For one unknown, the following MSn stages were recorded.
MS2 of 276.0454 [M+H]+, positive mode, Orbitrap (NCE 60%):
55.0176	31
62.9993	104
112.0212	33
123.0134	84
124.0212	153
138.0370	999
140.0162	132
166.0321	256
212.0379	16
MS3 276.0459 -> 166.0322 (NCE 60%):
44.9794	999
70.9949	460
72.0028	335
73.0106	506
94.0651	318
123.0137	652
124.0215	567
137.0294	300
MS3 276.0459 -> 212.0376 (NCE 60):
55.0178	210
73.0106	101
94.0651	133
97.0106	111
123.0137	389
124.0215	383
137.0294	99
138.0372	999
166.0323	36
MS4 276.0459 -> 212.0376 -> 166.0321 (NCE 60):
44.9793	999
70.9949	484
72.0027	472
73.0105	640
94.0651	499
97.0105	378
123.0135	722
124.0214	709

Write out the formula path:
C11H15ClNO3S+ -(C3H7ClO2)-> C8H8NOS+
C11H15ClNO3S+ -(C2H5Cl)-> C9H10NO3S+ -(CH2O2)-> C8H8NOS+
{"formula": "C11H14ClNO3S", "smiles": "ClC(C)C(O)=C(C(=O)OCC)c1nc(C)cs1"}
